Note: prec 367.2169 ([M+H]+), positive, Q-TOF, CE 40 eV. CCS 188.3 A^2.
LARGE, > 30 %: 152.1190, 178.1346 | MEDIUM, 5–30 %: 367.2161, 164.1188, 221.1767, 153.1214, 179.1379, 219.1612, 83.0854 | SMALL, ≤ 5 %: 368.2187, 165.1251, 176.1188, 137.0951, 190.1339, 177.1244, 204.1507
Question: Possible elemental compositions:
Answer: C11H30N10S2 (0.0 ppm), C15H31FN4O3S (-1.3 ppm), C18H30N4O2S (+1.8 ppm), C21H32FO2P (-7.6 ppm); 38 CHNOPSFCl formulas within 10 ppm
Question: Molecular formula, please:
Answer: C18H30N4O2S
Question: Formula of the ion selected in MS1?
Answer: C18H31N4O2S+
Question: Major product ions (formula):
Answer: 178.1346 C10H16N3+; 164.1188 C9H14N3+; 152.1190 C8H14N3+
Question: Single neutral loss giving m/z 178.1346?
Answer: C8H15NO2S
Question: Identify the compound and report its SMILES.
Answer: n1c(C(C)C)cc(C)nc1N1CCN(S(=O)(=O)CC2CCCC2)CC1
